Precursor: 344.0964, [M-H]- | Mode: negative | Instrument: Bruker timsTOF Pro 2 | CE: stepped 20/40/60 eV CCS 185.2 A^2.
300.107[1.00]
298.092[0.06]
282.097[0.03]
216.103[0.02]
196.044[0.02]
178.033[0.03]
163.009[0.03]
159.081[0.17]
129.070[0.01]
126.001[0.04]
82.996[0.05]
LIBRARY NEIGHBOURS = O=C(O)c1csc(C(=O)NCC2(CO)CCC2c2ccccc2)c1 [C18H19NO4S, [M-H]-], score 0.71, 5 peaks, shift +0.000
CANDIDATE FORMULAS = C18H19NO4S (+0.6 ppm), C16H21F2NOS2 (+1.2 ppm), C10H17F6NO5 (+7.5 ppm), C13H17F2N5O2S (-9.9 ppm); 72 CHNOPSFCl formulas within 10 ppm
FORMULA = C18H19NO4S
FRAGMENTS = 300.107 C17H18NO2S-, 298.092 C17H16NO2S-, 159.081 C11H11O-
NEUTRAL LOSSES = CO2 (carbon dioxide) to 300.107, CH2O2 (formic acid (or H2O + CO)) to 298.092
SMILES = O=C(NCC1(CO)CCC1c1ccccc1)c1csc(C(=O)O)c1
